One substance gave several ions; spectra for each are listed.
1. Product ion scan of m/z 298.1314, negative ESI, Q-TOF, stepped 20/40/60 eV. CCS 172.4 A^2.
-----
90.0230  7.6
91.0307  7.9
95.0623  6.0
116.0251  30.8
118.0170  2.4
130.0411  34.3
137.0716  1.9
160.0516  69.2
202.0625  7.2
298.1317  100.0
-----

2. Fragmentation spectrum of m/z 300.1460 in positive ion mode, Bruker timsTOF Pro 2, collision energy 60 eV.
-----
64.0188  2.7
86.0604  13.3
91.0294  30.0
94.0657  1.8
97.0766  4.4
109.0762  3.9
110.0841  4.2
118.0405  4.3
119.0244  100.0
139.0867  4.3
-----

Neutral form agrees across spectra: 299.1387 from 298.1314 as [M-H]-, 299.1387 from 300.1460 as [M+H]+.
1. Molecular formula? C15H17N5O2
2. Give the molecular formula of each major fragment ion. from the [M-H]- precursor, 160.0516 C8H6N3O-; 130.0411 C7H4N3-; 116.0251 C6H2N3-; 91.0307 C5H3N2-; 90.0230 C5H2N2-
3. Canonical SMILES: Cc1n[nH]c(C)c1C1COCCN1C(=O)c1c[nH]c(C#N)c1
